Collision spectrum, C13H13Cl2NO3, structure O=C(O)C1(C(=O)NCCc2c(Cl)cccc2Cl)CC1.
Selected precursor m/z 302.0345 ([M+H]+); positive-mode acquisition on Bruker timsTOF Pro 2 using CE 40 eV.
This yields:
strong (>30%): 137.0158 172.9922
medium (5-30%): 95.0131 97.0286 102.0470 113.0242
weak (<5%): 69.0342 101.0386
